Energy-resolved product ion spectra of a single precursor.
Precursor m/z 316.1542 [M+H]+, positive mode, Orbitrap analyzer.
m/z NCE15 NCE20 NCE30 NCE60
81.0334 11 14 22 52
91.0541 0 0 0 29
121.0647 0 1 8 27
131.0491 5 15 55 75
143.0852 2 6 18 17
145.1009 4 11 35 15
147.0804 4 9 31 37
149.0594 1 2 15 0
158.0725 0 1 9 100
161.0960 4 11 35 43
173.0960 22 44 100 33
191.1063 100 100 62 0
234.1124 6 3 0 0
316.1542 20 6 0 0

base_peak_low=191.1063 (C12H15O2+); base_peak_high=158.0725 (C11H10O+)
FORMULA	C18H21NO4
SMILES	COc1ccccc1C1(C(=O)NCc2ccco2)CCOCC1
